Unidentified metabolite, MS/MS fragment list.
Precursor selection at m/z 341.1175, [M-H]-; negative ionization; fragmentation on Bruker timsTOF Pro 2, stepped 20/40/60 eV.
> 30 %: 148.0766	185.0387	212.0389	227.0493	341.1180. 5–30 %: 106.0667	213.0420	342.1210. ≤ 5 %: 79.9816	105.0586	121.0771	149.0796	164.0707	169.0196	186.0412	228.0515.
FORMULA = C15H22N2O5S
SMILES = CC(=O)Nc1cc(S(=O)(=O)NC(CC(C)C)C(=O)O)ccc1C
NAME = 2-(3-acetamido-4-methylbenzenesulfonamido)-4-methylpentanoic acid
